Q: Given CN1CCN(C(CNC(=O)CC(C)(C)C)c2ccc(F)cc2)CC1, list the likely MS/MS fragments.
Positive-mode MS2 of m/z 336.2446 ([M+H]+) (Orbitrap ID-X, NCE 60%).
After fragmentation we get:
41.0387/0.027(C3H5+)  43.0179/0.024(C2H3O+)  43.0543/0.047(C3H7+)  57.0699/0.734(C4H9+)  58.0652/0.046(C3H8N+)
71.0856/0.184(C5H11+)  91.0543/0.027(C7H7+)  99.0806/0.091(C6H11O+)  101.1075/0.292(C5H13N2+)  118.0654/0.194(C8H8N+)
138.0718/1.000(C8H9FN+)
